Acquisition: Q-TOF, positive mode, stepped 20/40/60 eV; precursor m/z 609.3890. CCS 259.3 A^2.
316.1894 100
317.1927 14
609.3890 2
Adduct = [2M+Na]+
Formula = C17H27NO3
Rdbe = 5
